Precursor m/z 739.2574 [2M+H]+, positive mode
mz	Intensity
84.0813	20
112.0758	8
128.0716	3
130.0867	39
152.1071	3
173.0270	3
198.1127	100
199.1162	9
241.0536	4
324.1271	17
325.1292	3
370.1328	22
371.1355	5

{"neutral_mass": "369.1246", "formula": "C17H23NO6S", "fragments": "370.1328 C17H24NO6S+; 198.1127 C10H16NO3+; 130.0867 C6H12NO2+", "smiles": "CC1(C(=O)O)CCN(C(=O)CCCOc2ccc(S(C)(=O)=O)cc2)C1", "instrument": "Bruker timsTOF Pro 2", "collision_energy": "60 eV", "ccs": "252.8"}
